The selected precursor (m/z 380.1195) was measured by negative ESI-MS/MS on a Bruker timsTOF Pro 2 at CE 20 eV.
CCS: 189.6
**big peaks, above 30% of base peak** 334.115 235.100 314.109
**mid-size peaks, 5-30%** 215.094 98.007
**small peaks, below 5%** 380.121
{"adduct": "[M+HCOO]-", "candidate_formulas": "C15H18FN5OS (-0.9 ppm), C13H21NO9 (-1.0 ppm), C11H21ClF3N3O3 (-3.2 ppm); 59 CHNOPSFCl formulas within 10 ppm", "formula": "C15H18FN5OS", "precursor_ion": "C16H19FN5O3S-", "fragments": "334.115 C15H17FN5OS-; 235.100 C11H12FN4O-; 215.094 C11H11N4O-", "groups": "tertiary amine, urea, pyrrolidine, thiophene, pyrimidine", "smiles": "c1ncc(CN2CC(F)CC2CNC(=O)Nc2ccsc2)cn1"}
